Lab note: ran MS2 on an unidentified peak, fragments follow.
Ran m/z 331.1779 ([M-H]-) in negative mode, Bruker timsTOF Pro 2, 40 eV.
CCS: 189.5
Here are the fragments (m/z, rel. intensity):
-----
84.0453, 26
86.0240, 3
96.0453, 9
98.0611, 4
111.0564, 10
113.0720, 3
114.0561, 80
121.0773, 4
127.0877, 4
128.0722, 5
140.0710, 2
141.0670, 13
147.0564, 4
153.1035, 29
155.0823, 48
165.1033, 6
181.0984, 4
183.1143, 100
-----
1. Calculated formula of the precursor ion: C17H23N4O3-
2. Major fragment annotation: 183.1143 C9H15N2O2-; 155.0823 C7H11N2O2-; 153.1035 C8H13N2O-; 114.0561 C5H8NO2-; 84.0453 C4H6NO-
3. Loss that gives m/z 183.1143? C8H8N2O
4. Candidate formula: C17H24N4O3
5. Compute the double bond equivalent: 8
6. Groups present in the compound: amide; urea; pyridine; piperazine
7. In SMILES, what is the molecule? Cc1ccc(NC(=O)N2CCN(C(=O)C3CCCO3)CC2)c(C)n1
